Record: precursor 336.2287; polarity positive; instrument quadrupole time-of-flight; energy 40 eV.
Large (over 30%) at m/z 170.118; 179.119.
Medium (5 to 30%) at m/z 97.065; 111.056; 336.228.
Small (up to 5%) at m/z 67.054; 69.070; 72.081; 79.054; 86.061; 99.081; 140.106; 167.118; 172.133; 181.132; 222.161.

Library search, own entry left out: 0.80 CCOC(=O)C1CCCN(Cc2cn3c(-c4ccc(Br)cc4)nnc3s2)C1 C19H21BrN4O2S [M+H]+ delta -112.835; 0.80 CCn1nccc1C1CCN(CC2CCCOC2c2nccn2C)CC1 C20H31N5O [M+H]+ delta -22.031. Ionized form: [M+H]+. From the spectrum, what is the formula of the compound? C18H29N3O3. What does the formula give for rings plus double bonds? 6. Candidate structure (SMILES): Cn1ccnc1C1OCCCC1CN1CCOC2(CCOCC2)C1.
